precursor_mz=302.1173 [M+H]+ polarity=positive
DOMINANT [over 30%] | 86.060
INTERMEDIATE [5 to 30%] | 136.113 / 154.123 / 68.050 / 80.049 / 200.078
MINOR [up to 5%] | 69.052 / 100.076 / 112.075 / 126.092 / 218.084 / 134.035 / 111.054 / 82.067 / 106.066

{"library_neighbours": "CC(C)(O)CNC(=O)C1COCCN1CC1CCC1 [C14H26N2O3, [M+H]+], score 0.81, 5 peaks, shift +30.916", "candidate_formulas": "C12H19N3O4S (+1.3 ppm), C15H15F4NO (+3.5 ppm), C14H21Cl2N3 (-4.1 ppm); 44 CHNOPSFCl formulas within 10 ppm", "formula": "C12H19N3O4S", "precursor_ion": "C12H20N3O4S+", "smiles": "Cc1noc(C2CC(O)CN2S(=O)(=O)CCC2CC2)n1", "instrument": "Bruker timsTOF Pro 2", "collision_energy": "40 eV", "ccs": "168.3"}
